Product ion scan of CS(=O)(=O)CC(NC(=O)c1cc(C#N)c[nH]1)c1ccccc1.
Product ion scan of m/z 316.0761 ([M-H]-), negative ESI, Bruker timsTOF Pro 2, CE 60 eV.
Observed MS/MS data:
-----
91.031 → 100
63.963 → 30
78.987 → 16
90.023 → 11
93.001 → 3
-----
CCS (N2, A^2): 175.2
